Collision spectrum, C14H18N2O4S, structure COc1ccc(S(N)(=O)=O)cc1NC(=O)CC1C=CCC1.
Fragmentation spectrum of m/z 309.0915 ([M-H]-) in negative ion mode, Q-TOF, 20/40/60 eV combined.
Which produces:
77.9666:67[NO2S-] 79.9821:88[H2NO2S-] 106.0302:28 122.0252:55 122.0488:30 133.0175:103 134.0250:210 146.0486:88 169.9918:91[C6H4NO3S-] 186.0109:266 197.0842:59 201.0340:80[C7H9N2O3S-] 210.0108:198[C8H6N2O3S-] 212.9977:197[C7H5N2O4S-] 277.0663:999[C13H13N2O3S-] 309.0917:513[C14H17N2O4S-]
CCS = 174.8
